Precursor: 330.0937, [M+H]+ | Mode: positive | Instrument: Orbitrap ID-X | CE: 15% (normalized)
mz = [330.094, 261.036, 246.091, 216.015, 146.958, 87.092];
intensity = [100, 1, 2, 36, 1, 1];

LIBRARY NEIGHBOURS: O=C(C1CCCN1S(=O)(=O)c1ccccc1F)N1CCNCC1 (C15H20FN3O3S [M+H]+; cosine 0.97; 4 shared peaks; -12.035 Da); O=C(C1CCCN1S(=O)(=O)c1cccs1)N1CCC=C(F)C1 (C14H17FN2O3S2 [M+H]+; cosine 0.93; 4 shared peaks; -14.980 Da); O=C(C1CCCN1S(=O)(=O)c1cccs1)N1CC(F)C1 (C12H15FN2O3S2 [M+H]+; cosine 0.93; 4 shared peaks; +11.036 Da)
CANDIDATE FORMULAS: C18H13F2NO3 (+0.2 ppm), C13H19N3O3S2 (-1.1 ppm), C11H19ClF2N3O2P (-2.2 ppm); 34 CHNOPSFCl formulas within 5 ppm
FORMULA: C13H19N3O3S2
SMILES: O=C(C1CCCN1S(=O)(=O)c1cccs1)N1CCNCC1
